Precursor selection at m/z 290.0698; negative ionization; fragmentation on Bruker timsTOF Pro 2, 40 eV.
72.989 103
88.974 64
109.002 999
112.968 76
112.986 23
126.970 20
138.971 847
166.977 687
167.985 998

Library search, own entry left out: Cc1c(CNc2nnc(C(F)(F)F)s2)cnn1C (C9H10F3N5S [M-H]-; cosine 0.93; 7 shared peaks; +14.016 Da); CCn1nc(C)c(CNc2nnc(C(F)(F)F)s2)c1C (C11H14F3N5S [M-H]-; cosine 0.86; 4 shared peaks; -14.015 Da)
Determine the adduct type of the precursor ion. [M-H]-
Possible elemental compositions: C9H19F2NO3S2 (-1.3 ppm), C10H12F3N5S (+1.8 ppm), C12H13ClF3N3 (+7.1 ppm); 43 CHNOPSFCl formulas within 10 ppm
Give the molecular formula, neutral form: C10H12F3N5S
Which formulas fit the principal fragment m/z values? 167.985 C3HF3N3S-
Resolved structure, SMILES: Cn1nc(C)c(CNc2nnc(C(F)(F)F)s2)c1C
